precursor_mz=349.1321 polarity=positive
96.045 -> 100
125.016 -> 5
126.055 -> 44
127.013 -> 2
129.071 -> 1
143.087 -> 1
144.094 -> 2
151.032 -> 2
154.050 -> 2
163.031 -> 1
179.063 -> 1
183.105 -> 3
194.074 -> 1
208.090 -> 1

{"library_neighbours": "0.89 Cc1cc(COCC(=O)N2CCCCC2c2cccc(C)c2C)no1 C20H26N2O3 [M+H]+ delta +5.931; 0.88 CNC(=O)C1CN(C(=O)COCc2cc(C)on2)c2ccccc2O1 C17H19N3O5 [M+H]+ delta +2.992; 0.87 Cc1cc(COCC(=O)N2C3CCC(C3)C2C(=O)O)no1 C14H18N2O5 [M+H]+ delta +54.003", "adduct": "[M+H]+", "formula": "C18H21ClN2O3", "fragments": "183.105 C13H13N+; 126.055 C6H8NO2+; 125.016 C7H6Cl+; 96.045 C5H6NO+", "smiles": "Cc1cc(COCC(=O)N2CCCCC2c2cccc(Cl)c2)no1", "instrument": "Bruker timsTOF Pro 2", "collision_energy": "40 eV", "ccs": "183.1"}
